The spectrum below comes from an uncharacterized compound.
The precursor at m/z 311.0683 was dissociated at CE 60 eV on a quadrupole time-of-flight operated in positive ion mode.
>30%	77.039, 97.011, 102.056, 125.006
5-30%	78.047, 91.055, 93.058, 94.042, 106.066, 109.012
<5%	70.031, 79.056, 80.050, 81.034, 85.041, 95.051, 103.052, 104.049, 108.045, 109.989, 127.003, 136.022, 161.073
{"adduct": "[M+H]+", "neutral_mass": "310.0599", "precursor_ion": "C11H14F3N2O3S+", "fragments": "125.006 C6H5OS+; 102.056 C4H8NO2+; 77.039 C6H5+", "diagnostic_ions": "77.039 = phenyl", "formula": "C11H13F3N2O3S", "rdbe": "5", "groups": "methoxy; carbamate; benzene ring; trifluoromethyl", "smiles": "COC(=O)NCCN=S(=O)(c1ccccc1)C(F)(F)F"}
